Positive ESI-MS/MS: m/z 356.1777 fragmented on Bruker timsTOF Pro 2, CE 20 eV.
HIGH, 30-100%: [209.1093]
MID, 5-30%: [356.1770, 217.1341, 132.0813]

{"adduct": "[M+H]+", "formula": "C20H22FN3O2", "precursor_ion": "C20H23FN3O2+", "rdbe": "11", "smiles": "CC(C(=O)N1CCc2ccccc21)N(C)CC(=O)Nc1cccc(F)c1"}
